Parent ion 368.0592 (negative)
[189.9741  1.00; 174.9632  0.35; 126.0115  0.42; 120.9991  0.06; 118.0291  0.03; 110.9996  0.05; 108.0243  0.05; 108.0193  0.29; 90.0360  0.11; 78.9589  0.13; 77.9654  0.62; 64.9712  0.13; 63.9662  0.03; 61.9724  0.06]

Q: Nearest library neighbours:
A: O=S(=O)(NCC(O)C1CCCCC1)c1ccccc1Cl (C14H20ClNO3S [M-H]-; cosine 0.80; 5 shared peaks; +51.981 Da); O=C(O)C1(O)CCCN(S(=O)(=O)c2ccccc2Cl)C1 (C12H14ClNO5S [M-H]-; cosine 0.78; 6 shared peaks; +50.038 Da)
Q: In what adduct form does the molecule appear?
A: [M-H]-
Q: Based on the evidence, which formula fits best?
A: C14H16ClN5O3S
Q: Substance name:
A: 4-(2-chlorobenzenesulfonyl)-N-(1H-pyrazol-4-yl)piperazine-1-carboxamide
Q: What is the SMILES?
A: O=C(Nc1cn[nH]c1)N1CCN(S(=O)(=O)c2ccccc2Cl)CC1
Q: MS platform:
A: Bruker timsTOF Pro 2
Q: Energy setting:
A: 60 eV
Q: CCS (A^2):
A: 181.8
